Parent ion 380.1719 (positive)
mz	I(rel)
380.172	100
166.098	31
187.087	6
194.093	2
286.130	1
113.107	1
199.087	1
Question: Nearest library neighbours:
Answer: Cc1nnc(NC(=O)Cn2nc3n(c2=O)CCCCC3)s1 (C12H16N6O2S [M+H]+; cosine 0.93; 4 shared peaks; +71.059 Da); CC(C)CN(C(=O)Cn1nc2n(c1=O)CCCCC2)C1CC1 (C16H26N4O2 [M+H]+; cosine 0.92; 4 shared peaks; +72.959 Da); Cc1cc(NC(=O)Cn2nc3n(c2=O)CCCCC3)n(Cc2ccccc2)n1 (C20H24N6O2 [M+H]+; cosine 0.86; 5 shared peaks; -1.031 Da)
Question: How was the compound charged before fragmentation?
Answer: [M+H]+
Question: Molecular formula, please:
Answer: C20H21N5O3
Question: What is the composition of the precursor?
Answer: C20H22N5O3+
Question: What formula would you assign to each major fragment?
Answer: 187.087 C11H11N2O+, 166.098 C8H12N3O+
Question: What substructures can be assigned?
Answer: amide; benzene ring; pyridine
Question: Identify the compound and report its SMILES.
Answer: O(c1ccccc1)c1ccncc1NC(=O)Cn1nc2n(c1=O)CCCCC2
Question: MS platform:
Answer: Orbitrap ID-X
Question: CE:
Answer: 20% (normalized)
